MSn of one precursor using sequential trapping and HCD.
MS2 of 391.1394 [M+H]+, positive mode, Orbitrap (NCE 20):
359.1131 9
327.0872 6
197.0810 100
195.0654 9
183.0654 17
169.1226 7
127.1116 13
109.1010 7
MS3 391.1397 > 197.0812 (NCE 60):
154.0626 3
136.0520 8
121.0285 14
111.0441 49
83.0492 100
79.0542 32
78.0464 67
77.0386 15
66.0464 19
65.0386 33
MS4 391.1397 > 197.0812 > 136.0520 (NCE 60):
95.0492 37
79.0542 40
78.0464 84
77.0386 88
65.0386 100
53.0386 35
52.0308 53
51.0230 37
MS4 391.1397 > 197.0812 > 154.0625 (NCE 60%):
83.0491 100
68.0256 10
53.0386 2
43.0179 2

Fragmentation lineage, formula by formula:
C20H23O8+ -(C10H10O4)-> C10H13O4+ -(C2H5O2)-> C8H8O2+
C20H23O8+ -(C10H10O4)-> C10H13O4+ -(C2H3O)-> C8H10O3+
Formula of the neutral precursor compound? C20H22O8
Which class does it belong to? Isoflavanquinones
Natural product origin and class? Shikimates and Phenylpropanoids / Lignans
Which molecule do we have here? Abruquinone b
Assigned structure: C1(OC)=C(OC)C(=O)C=C(C2COc3c(cc(OC)c(OC)c3OC)C2)C1=O
